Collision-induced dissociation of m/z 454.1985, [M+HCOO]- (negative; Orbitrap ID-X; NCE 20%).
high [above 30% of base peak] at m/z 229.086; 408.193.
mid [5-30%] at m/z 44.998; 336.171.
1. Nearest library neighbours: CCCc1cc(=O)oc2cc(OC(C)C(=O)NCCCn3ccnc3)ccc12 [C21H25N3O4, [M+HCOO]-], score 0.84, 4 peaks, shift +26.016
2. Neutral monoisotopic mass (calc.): 409.2002
3. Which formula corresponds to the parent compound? C23H27N3O4
4. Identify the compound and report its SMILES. Cc1c(OC(C)C(=O)NCCCn2ccnc2)ccc2c3c(c(=O)oc12)CCCC3
